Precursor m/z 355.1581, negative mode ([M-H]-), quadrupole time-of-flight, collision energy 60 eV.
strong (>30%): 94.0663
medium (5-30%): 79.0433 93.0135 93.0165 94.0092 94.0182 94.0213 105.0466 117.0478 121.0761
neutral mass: 356.1660
fragments: 121.0761 C7H9N2-, 94.0663 C6H8N-, 93.0165 C3H3F2O-, 93.0135 C6H2F-
formula: C16H22F2N4O3
smiles: N(C)C(=O)C1CN(C(=O)C(F)(F)C2(O)CCC2)CC1c1cnn(C)c1
